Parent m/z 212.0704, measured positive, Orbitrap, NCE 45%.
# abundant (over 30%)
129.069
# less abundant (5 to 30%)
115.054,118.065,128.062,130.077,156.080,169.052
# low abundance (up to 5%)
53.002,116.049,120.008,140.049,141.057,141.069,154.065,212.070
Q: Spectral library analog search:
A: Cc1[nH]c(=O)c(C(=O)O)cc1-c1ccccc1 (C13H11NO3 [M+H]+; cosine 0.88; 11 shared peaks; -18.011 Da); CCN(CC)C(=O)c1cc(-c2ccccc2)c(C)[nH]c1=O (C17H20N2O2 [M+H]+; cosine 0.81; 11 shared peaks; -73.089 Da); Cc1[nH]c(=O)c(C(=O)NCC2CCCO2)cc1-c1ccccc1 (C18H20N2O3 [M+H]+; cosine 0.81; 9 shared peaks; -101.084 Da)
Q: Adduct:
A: [M+H-H2O]+
Q: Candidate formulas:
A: C13H11NO3 (-0.9 ppm), C5H13ClFN5O2 (-2.1 ppm), C8H11F4NO2 (+4.8 ppm); 9 CHNOPSFCl formulas within 5 ppm
Q: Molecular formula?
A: C13H11NO3
Q: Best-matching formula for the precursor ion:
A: C13H10NO2+
Q: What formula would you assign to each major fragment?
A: 169.052 C11H7NO+; 156.080 C11H10N+; 141.057 C10H7N+
Q: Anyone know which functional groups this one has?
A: carboxylic acid; benzene ring; pyridine
Q: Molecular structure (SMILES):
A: OC(=O)c1ccc(-c2cccc(C)c2)[nH]c1=O
